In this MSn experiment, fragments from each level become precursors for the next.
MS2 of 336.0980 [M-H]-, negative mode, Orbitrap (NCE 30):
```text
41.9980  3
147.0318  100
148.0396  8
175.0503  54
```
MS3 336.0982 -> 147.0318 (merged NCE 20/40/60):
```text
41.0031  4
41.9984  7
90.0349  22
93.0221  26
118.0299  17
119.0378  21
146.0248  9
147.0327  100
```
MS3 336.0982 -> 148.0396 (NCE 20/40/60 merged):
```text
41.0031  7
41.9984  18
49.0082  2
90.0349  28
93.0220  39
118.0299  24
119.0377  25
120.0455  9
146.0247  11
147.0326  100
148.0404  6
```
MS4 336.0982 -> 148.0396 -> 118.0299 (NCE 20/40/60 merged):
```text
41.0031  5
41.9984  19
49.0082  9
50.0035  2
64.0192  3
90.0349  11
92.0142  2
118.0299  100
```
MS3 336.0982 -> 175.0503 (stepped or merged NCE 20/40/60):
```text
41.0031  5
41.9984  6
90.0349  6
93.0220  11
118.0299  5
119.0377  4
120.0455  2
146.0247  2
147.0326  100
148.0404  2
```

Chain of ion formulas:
C18H14N3O4- -(C10H9N2O2)-> C8H5NO2-
C18H14N3O4- -(C10H8N2O2)-> C8H6NO2- -(CH2O)-> C7H4NO-
C18H14N3O4- -(C9H7NO2)-> C9H7N2O2-
Q: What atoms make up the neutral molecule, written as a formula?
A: C18H15N3O4
Q: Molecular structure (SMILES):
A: CC(=O)c1cccc(NC(=O)Cn2nc(-c3ccco3)ccc2=O)c1
